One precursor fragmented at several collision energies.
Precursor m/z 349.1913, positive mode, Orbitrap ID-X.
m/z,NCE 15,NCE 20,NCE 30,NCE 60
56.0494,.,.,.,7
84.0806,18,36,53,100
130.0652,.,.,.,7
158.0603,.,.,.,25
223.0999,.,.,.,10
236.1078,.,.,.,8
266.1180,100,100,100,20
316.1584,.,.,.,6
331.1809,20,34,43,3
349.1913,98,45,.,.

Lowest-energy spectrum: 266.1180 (C17H16NO2+) on top. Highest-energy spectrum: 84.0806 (C5H10N+) on top.
- Adduct: [M+H]+
- What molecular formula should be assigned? C22H24N2O2
- Assigned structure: COc1ccc(-c2cc(C(O)C3CCCCN3)c3ccccc3n2)cc1
